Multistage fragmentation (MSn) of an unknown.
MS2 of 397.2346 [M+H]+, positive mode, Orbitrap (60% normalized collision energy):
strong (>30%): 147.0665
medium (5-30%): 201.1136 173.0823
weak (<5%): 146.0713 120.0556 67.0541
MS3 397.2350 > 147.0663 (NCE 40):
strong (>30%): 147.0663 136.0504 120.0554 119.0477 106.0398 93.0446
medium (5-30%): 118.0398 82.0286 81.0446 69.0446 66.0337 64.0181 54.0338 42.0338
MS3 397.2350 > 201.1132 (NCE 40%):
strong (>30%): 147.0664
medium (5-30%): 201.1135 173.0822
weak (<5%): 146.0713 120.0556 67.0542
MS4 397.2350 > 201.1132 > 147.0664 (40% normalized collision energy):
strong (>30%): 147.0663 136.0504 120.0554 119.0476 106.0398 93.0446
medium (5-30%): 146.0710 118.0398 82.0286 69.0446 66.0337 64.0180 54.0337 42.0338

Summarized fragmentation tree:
C21H29N6O2+ -(C14H22N2O2)-> C7H7N4+
C21H29N6O2+ -(C10H16N2O2)-> C11H13N4+ -(C4H6)-> C7H7N4+
Q: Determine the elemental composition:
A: C21H28N6O2
Q: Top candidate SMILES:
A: CC(=O)N1CCN(CC#CCOC2CCN(c3nccn4nccc34)CC2)CC1
Q: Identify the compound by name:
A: 1-(4-{4-[(1-{pyrazolo[1,5-a]pyrazin-4-yl}piperidin-4-yl)oxy]but-2-yn-1-yl}piperazin-1-yl)ethan-1-one
